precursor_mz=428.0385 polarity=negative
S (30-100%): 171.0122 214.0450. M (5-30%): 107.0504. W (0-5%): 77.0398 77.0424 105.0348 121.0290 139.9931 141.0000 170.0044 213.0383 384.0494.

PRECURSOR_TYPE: [M-H]-
Formulas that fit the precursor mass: C19H7N7O6 (0.0 ppm), C19H15N3O5S2 (+1.1 ppm), C13H17FNO12P (-3.4 ppm), C10H12F5N3O10 (+3.5 ppm), C11H14ClF2N7O5S (+5.6 ppm); 282 CHNOPSFCl formulas within 10 ppm
Which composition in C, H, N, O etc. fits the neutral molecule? C19H15N3O5S2
Identify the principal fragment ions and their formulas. 214.0450 C11H8N3S-, 171.0122 C7H7O3S-, 107.0504 C7H7O-
Which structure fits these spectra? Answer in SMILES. COc1ccc(C(=O)O)cc1S(=O)(=O)Nc1ccc(-c2cn3ccsc3n2)cc1
MS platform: Bruker timsTOF Pro 2
Which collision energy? 40 eV
CCS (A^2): 192.7
